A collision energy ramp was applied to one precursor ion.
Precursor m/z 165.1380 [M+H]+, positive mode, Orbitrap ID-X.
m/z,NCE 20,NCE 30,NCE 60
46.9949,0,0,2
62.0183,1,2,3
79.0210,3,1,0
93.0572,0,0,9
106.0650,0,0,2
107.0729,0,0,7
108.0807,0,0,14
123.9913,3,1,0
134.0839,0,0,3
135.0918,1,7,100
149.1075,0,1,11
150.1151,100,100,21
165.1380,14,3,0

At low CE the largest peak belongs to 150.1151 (C9H14N2+); by high CE, 135.0918 (C8H11N2+) is largest.
Anyone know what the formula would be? C10H16N2. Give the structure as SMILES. CN(C)c1ccc(N(C)C)cc1.
